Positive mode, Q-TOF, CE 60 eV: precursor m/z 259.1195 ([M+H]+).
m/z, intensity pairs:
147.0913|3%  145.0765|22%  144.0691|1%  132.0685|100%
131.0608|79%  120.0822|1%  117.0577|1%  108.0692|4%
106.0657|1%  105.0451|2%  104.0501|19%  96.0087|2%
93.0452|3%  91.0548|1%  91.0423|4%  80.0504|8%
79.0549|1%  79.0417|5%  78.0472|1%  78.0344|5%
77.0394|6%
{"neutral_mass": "258.1117", "precursor_ion": "C13H15N4O2+", "fragments": "145.0765 C9H9N2+, 132.0685 C8H8N2+, 131.0608 C8H7N2+", "formula": "C13H14N4O2", "rdbe": "9", "groups": "amide, pyrimidine", "smiles": "Cc1ccnc(C(NC(=O)c2ccon2)C2CC2)n1"}
